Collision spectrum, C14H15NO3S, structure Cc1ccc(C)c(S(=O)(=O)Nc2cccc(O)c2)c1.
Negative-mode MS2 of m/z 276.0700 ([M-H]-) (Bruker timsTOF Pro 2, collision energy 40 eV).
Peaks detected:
107.037 ... 999 C6H5NO- / 108.046 ... 348 C6H6NO- /
151.022 ... 281 C8H7OS- / 169.033 ... 216 C8H9O2S- /
144.081 ... 199 / 212.107 ... 88 /
123.028 ... 77 C7H7S- / 105.070 ... 57 C8H9-
Ion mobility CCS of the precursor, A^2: 161.8
